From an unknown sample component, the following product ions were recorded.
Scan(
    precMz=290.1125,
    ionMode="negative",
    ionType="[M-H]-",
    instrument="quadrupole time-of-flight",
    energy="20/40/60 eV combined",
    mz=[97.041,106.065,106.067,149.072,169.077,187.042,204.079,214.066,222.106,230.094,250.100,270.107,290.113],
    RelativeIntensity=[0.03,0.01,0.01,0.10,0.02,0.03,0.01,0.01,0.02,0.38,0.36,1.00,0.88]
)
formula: C12H16F3N3O2
smiles: C1C(CC(F)(F)F)CCCN1C(=O)c1cn(C)c(=O)[nH]1
